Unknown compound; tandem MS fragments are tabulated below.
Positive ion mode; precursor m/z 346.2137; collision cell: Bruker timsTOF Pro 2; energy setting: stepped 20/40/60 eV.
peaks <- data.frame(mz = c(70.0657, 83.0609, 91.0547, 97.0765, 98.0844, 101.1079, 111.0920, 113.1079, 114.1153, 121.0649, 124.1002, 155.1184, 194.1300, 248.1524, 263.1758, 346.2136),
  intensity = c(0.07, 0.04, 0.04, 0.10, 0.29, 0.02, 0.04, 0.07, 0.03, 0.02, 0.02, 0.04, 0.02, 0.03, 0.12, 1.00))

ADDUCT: [M+H]+
NEUTRAL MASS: 345.2052
FORMULA: C19H27N3O3
SMILES: Cc1ccc(OCC(O)CN2CCN(Cc3cc(C)on3)CC2)cc1
NAME: 1-{4-[(5-methyl-1,2-oxazol-3-yl)methyl]piperazin-1-yl}-3-(4-methylphenoxy)propan-2-ol
